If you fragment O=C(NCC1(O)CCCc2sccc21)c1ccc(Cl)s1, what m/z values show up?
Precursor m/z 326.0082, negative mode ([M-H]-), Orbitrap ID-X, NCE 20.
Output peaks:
abundant (30-100%) | 41.9980 [CNO-],208.0426 [C10H10NO2S-],326.0069 [C14H13ClNO2S2-]
less abundant (5-30%) | 116.9565 [C4H2ClS-]
low abundance (0-5%) | 138.0012 [C6H4NOS-],307.9963 [C14H11ClNOS2-]
